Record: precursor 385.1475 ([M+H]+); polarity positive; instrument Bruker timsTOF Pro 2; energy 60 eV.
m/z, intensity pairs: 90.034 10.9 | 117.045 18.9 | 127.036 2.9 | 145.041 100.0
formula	C20H18F2N4O2
smiles	O=C(NC1CCCN(Cc2ccc(F)cc2F)C1=O)c1cnn2ccccc12
name	N-{1-[(2,4-difluorophenyl)methyl]-2-oxopiperidin-3-yl}pyrazolo[1,5-a]pyridine-3-carboxamide
